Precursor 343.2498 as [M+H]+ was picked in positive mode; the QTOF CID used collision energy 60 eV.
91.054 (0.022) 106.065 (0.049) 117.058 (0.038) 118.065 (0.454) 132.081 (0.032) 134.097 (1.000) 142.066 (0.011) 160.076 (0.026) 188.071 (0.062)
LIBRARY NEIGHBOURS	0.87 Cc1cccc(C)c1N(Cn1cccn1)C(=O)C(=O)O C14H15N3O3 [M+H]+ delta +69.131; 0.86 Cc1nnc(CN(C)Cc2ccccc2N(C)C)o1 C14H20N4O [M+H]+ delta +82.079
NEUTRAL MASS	342.2420
FORMULA	C20H30N4O
SMILES	CCc1cccnc1C(C)NCC1CCCOC1c1cnn(CC)c1
